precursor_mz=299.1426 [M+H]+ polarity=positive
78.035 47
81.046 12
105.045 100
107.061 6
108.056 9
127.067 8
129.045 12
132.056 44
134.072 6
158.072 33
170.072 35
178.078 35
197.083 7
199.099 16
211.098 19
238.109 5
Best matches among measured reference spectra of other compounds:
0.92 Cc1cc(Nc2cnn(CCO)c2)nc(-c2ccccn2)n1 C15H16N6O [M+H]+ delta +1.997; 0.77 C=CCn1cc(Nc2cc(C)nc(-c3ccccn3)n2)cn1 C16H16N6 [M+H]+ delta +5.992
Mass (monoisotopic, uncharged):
298.1342
Which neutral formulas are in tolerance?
C15H15FN6 (+3.7 ppm), C9H17F3N6O2 (-4.0 ppm), C16H23ClO3 (+5.9 ppm); 33 CHNOPSFCl formulas within 10 ppm
What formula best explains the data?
C15H15FN6
Major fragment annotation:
170.072 C10H8N3+; 158.072 C9H8N3+; 108.056 C5H6N3+; 81.046 C4H5N2+; 78.035 C5H4N+
Key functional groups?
pyridine; pyrazole; pyrimidine
Proposed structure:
Cc1cc(Nc2cnn(CCF)c2)nc(-c2ccccn2)n1
Which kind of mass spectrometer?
Bruker timsTOF Pro 2
Which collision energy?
60 eV
